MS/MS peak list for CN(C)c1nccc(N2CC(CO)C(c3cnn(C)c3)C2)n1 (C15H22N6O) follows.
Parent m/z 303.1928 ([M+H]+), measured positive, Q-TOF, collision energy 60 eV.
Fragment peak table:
strong (>30%): 95.0614 [C5H7N2+] 122.0721 [C6H8N3+] 151.0987 [C7H11N4+]
medium (5-30%): 80.0377 [C4H4N2+] 108.0566 [C5H6N3+]
weak (<5%): 79.0308 [C4H3N2+] 80.0505 [C5H6N+] 81.0455 [C4H5N2+] 94.0660 [C6H8N+] 121.0766 [C7H9N2+] 133.0769 [C8H9N2+] 149.0835 [C7H9N4+] 175.0986 [C9H11N4+] 177.1143 [C9H13N4+] 189.1142 [C10H13N4+]
